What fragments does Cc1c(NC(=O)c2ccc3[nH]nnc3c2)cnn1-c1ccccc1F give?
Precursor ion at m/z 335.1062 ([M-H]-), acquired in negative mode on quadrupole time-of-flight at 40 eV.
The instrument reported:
90.036 ... 100
118.041 ... 99 <C6H4N3->
335.107 ... 82 <C17H12FN6O->
117.033 ... 44
89.027 ... 6
148.043 ... 4
145.027 ... 4
143.036 ... 4 <C7H3N4->
308.095 ... 3
88.020 ... 3
Ion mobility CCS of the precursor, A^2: 187.0
